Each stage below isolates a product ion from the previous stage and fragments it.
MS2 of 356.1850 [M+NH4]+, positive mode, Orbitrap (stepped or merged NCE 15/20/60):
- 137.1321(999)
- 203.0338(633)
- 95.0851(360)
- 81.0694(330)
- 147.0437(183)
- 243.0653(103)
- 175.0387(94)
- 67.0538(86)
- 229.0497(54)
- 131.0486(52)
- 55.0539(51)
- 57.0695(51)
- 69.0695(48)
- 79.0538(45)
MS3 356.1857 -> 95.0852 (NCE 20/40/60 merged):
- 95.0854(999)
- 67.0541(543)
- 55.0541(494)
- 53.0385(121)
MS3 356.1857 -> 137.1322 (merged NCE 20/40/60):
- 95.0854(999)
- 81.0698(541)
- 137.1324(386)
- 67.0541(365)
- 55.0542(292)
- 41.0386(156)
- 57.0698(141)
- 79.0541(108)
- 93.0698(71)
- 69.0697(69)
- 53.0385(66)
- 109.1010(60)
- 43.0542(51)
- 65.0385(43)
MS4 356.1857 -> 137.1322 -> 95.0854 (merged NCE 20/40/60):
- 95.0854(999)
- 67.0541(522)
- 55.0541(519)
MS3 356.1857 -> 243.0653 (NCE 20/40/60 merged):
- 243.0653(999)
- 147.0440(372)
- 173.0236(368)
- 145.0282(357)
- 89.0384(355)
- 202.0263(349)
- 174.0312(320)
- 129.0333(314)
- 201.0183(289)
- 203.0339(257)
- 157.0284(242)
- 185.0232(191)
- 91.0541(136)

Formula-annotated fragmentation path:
C21H26NO4+ -(C11H9NO4)-> C10H17+ -(C3H6)-> C7H11+
C21H26NO4+ -(C7H15N)-> C14H11O4+
Composition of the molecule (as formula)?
C21H22O4
Is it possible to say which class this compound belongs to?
Lipids and lipid-like molecules > Prenol lipids
Connectivity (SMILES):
CC(C)=CCCC(C)=CCOc1c2occc2cc2ccc(=O)oc12
What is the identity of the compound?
8-geranyloxypsoralen
